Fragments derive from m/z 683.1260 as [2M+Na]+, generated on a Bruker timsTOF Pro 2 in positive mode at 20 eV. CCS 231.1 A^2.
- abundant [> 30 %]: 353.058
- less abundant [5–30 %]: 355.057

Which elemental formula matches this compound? C16H14N2O4S
